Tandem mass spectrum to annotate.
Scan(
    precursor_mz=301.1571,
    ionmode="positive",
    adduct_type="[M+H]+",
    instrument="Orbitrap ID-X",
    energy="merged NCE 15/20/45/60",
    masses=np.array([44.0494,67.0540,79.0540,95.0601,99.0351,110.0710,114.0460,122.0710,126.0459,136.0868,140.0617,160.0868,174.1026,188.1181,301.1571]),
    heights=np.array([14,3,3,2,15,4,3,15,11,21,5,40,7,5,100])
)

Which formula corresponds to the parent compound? C15H17FN6. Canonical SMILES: Cc1ccnc(N2CC3CN(c4ncncc4F)CC3C2)n1.
